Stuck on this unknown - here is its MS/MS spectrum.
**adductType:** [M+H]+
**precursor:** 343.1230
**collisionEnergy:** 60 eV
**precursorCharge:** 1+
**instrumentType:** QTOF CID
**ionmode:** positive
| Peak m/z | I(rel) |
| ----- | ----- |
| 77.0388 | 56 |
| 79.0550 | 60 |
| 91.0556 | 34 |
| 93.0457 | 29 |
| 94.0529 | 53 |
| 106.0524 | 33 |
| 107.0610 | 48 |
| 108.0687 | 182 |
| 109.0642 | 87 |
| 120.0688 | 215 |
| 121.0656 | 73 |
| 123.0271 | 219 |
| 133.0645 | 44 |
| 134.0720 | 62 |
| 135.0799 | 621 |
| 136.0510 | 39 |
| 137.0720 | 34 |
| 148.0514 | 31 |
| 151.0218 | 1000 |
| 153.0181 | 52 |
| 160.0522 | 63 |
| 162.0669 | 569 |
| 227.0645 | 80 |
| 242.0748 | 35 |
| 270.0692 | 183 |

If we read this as [M+H]+, the neutral should be 343.1230 - 1.0073 = 342.1157 Da.
Note: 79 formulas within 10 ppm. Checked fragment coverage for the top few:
C17H18N4O2S +2.0 ppm, 100%
C14H16F2N4O4 +5.2 ppm, 100%
C13H18N4O7 -5.3 ppm, 100%
Explained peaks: C17H18N4O2S ties C13H18N4O7. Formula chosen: C17H18N4O2S (+2.0 ppm, RDBE 11).
Major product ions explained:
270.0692 C14H12N3OS+, loss of C3H7NO
227.0645 C13H11N2S+, loss of C4H8N2O2
162.0669 C8H8N3O+, loss of C9H11NOS
160.0522 C8H6N3O+, loss of C9H13NOS
151.0218 C8H7OS+, loss of C9H12N4O
134.0720 C7H8N3+, loss of C10H11NO2S
123.0271 C7H7S+, loss of C10H12N4O2
120.0688 C7H8N2+, loss of C10H11N2O2S
108.0687 C6H8N2+, loss of C11H11N2O2S
Note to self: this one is CSc1ccccc1C(=O)Nc1ccc(N2CCNC(=O)C2)nc1, C17H18N4O2S.
